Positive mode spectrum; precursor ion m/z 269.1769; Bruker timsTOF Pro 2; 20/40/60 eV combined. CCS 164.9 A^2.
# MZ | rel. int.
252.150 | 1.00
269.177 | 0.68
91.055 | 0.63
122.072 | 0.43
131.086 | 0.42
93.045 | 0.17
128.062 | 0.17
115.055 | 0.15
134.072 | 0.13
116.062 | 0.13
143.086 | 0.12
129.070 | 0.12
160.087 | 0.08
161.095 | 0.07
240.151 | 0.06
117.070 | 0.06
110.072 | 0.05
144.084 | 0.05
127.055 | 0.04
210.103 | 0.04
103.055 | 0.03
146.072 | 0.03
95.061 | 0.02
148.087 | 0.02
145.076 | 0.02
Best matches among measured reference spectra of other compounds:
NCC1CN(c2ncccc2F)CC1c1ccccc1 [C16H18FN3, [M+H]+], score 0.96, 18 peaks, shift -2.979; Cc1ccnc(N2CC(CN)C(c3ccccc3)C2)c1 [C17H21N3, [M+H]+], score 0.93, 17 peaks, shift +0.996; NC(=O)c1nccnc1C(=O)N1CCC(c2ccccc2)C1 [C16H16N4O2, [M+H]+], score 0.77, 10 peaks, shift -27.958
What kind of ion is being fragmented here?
[M+H]+
neutral_monoisotopic_mass:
268.1688
Empirical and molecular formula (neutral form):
C16H20N4
State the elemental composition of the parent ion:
C16H21N4+
Write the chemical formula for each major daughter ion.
252.150 C16H18N3+; 122.072 C6H8N3+; 91.055 C7H7+
What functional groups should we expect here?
primary amine; benzene ring; pyrrolidine
Which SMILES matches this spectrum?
Cc1nccnc1N1CC(CN)C(c2ccccc2)C1
